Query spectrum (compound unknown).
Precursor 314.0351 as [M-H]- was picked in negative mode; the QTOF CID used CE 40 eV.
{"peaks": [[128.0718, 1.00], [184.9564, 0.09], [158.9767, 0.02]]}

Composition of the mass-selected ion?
C14H14Cl2NO3-
Fragmentation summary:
184.9564 C8H3Cl2O-; 128.0718 C6H10NO2-
State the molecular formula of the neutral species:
C14H15Cl2NO3
From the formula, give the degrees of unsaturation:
7
Structure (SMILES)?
CC1(C(=O)O)CCN(C(=O)Cc2ccc(Cl)c(Cl)c2)C1
